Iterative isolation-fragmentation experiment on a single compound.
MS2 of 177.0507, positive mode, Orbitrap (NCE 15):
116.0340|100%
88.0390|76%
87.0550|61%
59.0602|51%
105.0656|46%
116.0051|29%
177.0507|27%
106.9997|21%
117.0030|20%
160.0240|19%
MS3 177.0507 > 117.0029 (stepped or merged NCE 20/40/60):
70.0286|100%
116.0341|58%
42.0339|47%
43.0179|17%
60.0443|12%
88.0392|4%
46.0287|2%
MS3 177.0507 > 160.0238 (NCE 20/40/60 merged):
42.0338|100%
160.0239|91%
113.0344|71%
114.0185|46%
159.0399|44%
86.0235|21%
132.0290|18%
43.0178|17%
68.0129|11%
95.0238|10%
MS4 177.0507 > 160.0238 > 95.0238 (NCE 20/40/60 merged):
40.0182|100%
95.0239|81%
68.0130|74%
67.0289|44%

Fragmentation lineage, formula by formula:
C5H9N2O5+ -(H3N)-> C5H6NO5+
Which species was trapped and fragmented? [M+H]+. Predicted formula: C5H8N2O5. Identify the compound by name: Dencichin. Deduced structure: NC(CNC(=O)C(=O)O)C(=O)O.
